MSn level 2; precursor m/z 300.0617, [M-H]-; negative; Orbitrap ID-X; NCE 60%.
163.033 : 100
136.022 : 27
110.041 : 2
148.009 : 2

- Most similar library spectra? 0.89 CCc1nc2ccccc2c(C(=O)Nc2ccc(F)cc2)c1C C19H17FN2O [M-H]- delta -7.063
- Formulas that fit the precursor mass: C9H12ClN7O3 (-0.1 ppm), C9H11F4N3O4 (+1.4 ppm), C15H12FN3OS (+1.5 ppm), C13H14F2NO3P (+3.5 ppm), C13H17FNO2PS (-3.9 ppm); 19 CHNOPSFCl formulas within 5 ppm
- Which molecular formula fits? C15H12FN3OS
- Name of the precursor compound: 1-(4-fluorophenyl)-3-(6-methyl-1,3-benzothiazol-2-yl)urea
- Structure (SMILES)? Cc1ccc2nc(NC(=O)Nc3ccc(F)cc3)sc2c1
